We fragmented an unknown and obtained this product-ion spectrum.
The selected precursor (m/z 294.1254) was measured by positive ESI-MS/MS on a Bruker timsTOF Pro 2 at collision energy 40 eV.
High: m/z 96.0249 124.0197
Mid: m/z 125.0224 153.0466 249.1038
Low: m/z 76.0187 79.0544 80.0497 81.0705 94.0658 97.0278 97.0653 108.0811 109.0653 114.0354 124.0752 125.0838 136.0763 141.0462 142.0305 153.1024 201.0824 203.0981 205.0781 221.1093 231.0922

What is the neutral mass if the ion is [M+H]+? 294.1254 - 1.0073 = 293.1181 Da.
10 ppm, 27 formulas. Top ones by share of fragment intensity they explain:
C14H16FN3O3 +1.9 ppm, 100%
C8H17FN7O2P +5.4 ppm, 100%
C12H13F2N7 -6.6 ppm, 91%
Coverage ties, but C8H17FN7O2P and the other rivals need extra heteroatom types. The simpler C14H16FN3O3 is right (+1.9 ppm; RDBE 8).
Fragment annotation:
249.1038 C13H14FN2O2+, loss of formamide (or NH3 + CO) (CH3NO)
153.1024 C8H13N2O+, loss of C6H4FNO2
153.0466 C7H6FN2O+, loss of C7H11NO2
124.0197 C6H3FNO+, loss of C8H14N2O2
96.0249 C5H3FN+, loss of C9H14N2O3
81.0705 C6H9+, loss of C8H8FN3O3
Matched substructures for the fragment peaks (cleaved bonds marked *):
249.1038 *C12CCOCC1CN(C(=O)c1ccc(F)cn1)C2
124.0197 *C(=O)c1ccc(F)cn1
96.0249 *c1ccc(F)cn1
This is (3aR,7aR)-2-(5-fluoropyridine-2-carbonyl)-octahydropyrano[3,4-c]pyrrole-7a-carboxamide (C14H16FN3O3): C1OCCC2(C(N)=O)CN(C(=O)c3ccc(F)cn3)CC12
